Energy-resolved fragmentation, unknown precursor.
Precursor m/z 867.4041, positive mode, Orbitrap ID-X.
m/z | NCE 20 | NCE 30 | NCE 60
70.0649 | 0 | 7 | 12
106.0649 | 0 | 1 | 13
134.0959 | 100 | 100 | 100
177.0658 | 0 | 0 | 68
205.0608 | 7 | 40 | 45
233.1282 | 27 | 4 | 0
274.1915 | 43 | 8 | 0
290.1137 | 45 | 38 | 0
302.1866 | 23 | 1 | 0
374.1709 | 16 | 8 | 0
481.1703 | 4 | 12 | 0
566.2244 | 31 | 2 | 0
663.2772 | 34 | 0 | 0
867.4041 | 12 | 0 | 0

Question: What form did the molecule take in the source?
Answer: [M+H]+
Question: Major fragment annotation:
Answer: 134.0959 C9H12N+; 70.0649 C4H8N+
Question: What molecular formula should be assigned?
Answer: C45H54N8O10
Question: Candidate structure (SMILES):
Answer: CCC1NC(=O)C(NC(=O)c2ncccc2O)C(C)OC(=O)C(c2ccccc2)NC(=O)C2CC(=O)CCN2C(=O)C(Cc2ccc(N(C)C)cc2)N(C)C(=O)C2CCCN2C1=O
Question: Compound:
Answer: Pristinamycin IA
